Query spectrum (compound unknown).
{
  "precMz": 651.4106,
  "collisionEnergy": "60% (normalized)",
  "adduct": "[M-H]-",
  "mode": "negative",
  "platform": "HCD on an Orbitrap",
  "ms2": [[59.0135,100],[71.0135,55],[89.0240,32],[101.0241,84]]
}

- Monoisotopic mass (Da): 652.4186
- Which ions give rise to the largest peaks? 101.0241 C4H5O3-, 71.0135 C3H3O2-, 59.0135 C2H3O2-
- Which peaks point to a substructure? 59.0135 = acetate or sugar cross-ring ion
- Predicted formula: C36H60O10
- RDB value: 7
- Which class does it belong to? Lipids and lipid-like molecules > Prenol lipids > Terpene glycosides
- State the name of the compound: Fumihopaside A
- SMILES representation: CC(O)(C(=O)O)C1CCC2(C)C1CCC1(C)C2CCC2C3(C)CCC(O)C(C)(COC4OC(CO)C(O)C(O)C4O)C3CCC21C
- Reported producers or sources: Aspergillus fumigatus
